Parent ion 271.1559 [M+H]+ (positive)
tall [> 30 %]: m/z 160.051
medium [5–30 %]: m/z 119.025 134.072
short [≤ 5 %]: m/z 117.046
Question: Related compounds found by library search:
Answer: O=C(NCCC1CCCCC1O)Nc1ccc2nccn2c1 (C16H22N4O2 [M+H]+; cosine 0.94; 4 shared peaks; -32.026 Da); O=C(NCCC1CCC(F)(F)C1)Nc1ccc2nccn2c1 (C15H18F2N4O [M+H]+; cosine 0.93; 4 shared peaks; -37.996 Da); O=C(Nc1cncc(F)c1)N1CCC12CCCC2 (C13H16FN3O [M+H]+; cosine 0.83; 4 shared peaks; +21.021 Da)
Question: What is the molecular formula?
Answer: C15H18N4O
Question: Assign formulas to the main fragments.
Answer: 160.051 C8H6N3O+, 134.072 C7H8N3+
Question: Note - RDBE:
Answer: 9
Question: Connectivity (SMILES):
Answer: CC1CC1C1CC1NC(=O)Nc1ccc2nccn2c1
Question: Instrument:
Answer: Bruker timsTOF Pro 2
Question: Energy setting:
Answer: 40 eV
Question: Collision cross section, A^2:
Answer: 169.6
